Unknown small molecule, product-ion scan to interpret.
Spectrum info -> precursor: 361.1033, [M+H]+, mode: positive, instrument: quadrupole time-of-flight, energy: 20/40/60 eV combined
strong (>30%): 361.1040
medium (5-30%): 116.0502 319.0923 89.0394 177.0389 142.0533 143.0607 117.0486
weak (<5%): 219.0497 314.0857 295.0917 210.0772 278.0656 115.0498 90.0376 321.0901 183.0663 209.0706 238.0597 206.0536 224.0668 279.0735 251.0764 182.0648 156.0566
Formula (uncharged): C16H11F3N6O
Library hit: 1-(4-{[5-methyl-2-(trifluoromethyl)-[1,2,4]triazolo[1,5-a]pyrimidin-7-yl]oxy}phenyl)-1H-pyrazole
Putative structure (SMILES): c1cc(Oc2cc(C)nc3nc(C(F)(F)F)nn23)ccc1-n1cccn1
